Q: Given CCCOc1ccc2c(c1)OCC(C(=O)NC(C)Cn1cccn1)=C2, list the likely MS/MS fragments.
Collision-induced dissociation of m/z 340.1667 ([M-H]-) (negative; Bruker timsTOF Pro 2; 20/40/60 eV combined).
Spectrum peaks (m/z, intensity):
m/z 67.0300 intensité 17; m/z 117.0351 intensité 9; m/z 145.0302 intensité 3; m/z 146.0375 intensité 100; m/z 189.0920 intensité 52; m/z 340.1679 intensité 48
CCS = 194.2
